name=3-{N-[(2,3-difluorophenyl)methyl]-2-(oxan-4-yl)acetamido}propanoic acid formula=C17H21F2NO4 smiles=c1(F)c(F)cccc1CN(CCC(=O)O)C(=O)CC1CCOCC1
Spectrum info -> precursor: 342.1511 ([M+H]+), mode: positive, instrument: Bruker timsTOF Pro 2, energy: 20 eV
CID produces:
83.0494[16] (C5H7O+)
127.0353[2] (C7H5F2+)
127.0758[13] (C7H11O2+)
156.0623[14] (C8H8F2N+)
198.0723[4] (C10H10F2NO+)
216.0835[100] (C10H12F2NO2+)
324.1405[8] (C17H20F2NO3+)
342.1516[10] (C17H22F2NO4+)
Ion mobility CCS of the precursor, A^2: 175.4
